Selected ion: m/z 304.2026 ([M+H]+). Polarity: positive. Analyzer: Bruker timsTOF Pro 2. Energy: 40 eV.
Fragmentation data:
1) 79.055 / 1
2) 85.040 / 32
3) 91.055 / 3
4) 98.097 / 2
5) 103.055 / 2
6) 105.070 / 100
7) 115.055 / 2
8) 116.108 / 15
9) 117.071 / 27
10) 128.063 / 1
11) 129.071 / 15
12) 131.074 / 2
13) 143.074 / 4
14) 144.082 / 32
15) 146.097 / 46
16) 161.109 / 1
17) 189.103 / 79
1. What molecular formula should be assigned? C17H25N3O2
2. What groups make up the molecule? alcohol, secondary amine, urea, benzene ring
3. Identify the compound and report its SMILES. c1cccc2c1CC(CNC(=O)N1CC(C(C)(C)O)C1)NC2
